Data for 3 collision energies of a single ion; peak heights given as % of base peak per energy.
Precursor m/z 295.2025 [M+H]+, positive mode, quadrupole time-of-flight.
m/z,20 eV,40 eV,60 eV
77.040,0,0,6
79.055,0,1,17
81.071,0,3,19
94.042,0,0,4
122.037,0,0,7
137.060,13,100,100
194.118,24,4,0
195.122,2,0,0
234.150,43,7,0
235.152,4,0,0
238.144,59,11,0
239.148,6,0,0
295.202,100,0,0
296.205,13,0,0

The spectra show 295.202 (C16H27N2O3+) as the strongest signal at low energy, with 137.060 (C8H9O2+) taking its place at high energy.
Q: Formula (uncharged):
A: C16H26N2O3
Q: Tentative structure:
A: CCc1oc(C(=O)N2CC(C)N(CCO)C(C)C2)cc1C
Q: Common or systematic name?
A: 2-[(2R,6S)-4-(5-ethyl-4-methylfuran-2-carbonyl)-2,6-dimethylpiperazin-1-yl]ethan-1-ol
